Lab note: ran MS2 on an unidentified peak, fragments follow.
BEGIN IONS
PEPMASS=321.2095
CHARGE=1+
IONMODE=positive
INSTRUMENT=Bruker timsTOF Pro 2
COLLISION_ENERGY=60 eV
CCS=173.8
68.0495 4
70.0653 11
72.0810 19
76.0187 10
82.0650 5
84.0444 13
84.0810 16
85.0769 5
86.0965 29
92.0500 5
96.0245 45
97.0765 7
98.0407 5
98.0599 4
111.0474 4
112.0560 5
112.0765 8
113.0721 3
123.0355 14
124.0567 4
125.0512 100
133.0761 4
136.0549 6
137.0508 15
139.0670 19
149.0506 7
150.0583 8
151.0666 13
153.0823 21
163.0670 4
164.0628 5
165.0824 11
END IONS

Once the [M+H]+ adduct is accounted for, M = 321.2095 - 1.0073 = 320.2022 Da.
Mass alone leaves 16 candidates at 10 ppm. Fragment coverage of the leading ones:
C17H25FN4O +3.1 ppm, 99%
C10H22F2N10 +7.9 ppm, 73%
C12H28N6O2S +8.7 ppm, 91%
Fragment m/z 98.0407 (C5H5FN+) is derivable from C17H25FN4O only; C12H28N6O2S lacks the atoms for it.
Scoring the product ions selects C17H25FN4O (mass error +3.1 ppm, RDBE 7).
The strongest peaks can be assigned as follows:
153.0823 C8H10FN2+, loss of C9H16N2O
139.0670 C7H8FN2+, loss of C10H18N2O
137.0508 C7H6FN2+, loss of C10H20N2O
125.0512 C6H6FN2+, loss of C11H20N2O
123.0355 C6H4FN2+, loss of C11H22N2O
96.0245 C5H3FN+, loss of C12H23N3O
86.0965 C5H12N+, loss of C12H14FN3O
84.0810 C5H10N+, loss of C12H16FN3O
72.0810 C4H10N+, loss of C13H16FN3O
What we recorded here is 3-[4-(5-fluoropyridin-3-yl)-1,4-diazepan-1-yl]-1-(propan-2-yl)pyrrolidin-2-one, with formula C17H25FN4O and SMILES CC(C)N1CCC(N2CCCN(c3cncc(F)c3)CC2)C1=O.
Stereochemistry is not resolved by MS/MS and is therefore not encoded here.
